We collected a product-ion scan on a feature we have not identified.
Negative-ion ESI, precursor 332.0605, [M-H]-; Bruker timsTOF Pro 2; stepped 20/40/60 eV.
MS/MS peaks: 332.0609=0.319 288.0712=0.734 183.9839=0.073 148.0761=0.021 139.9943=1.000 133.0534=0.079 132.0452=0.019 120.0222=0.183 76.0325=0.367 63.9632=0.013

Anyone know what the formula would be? C16H15NO5S
Groups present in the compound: carboxylic acid; methoxy; aniline nitrogen; sulfonamide; benzene ring
Structure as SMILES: COc1ccc2c(c1)CCN2S(=O)(=O)c1ccc(C(=O)O)cc1
Annotated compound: 4-[(5-methoxy-2,3-dihydro-1H-indol-1-yl)sulfonyl]benzoic acid
